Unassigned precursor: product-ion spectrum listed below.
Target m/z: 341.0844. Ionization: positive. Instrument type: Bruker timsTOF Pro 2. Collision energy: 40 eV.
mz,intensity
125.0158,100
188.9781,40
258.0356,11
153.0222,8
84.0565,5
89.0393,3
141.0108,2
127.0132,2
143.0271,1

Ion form [M+H]+; neutral M computed as 341.0844 - 1.0073 = 340.0771.
Neutral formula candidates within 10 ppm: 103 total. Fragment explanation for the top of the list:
C8H12F3N8O2P -0.5 ppm, 100%
C12H16N6O2S2 -1.4 ppm, 100%
C9H14F2N6O4S +1.7 ppm, 100%
C14H17ClN4O2S +3.1 ppm, 100%
C13H17N4O3PS +3.6 ppm, 100%
Tie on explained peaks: C14H17ClN4O2S vs C12H16N6O2S2. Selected C14H17ClN4O2S at +3.1 ppm, RDBE 8.
Main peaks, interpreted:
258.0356 C11H13ClNO2S+, loss of C3H5N3
188.9781 C7H6ClO2S+, loss of C7H12N4
153.0222 C5H5N4S+, loss of C9H13ClO2
125.0158 C7H6Cl+, loss of C7H12N4O2S; chlorobenzyl
84.0565 C3H6N3+, loss of C11H12ClNO2S
So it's Cc1cc(Cl)ccc1S(=O)(=O)N1CCCC1c1nncn1C, which fits C14H17ClN4O2S.
